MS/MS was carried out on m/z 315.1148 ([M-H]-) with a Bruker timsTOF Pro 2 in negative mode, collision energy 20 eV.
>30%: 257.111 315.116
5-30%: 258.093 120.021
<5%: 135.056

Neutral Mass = 316.1223
Precursor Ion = C17H16FN2O3-
Fragments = 258.093 C15H13FNO2-, 257.111 C15H14FN2O-, 120.021 C7H4O2-
Formula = C17H17FN2O3
Rdbe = 10
Groups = amide, benzene ring, aryl fluoride
Smiles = Cc1ccc(CNC(=O)c2ccc(OCC(N)=O)cc2)cc1F
